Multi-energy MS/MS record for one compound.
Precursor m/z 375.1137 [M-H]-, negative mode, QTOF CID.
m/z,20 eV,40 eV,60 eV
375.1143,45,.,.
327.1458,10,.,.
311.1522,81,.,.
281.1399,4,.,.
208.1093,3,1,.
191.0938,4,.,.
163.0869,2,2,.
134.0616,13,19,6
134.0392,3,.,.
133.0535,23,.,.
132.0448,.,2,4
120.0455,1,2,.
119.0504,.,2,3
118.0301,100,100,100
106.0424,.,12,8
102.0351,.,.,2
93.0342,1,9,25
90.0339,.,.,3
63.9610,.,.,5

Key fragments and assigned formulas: 134.0616 C8H8NO-, 118.0301 C7H4NO-
What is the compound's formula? C17H20N4O4S
Identity: 1-(1,2-benzoxazol-3-yl)-N-[(2R,3S)-2-(1-ethyl-1H-pyrazol-4-yl)oxolan-3-yl]methanesulfonamide
What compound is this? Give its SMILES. CCn1cc(C2OCCC2NS(=O)(=O)Cc2noc3ccccc23)cn1
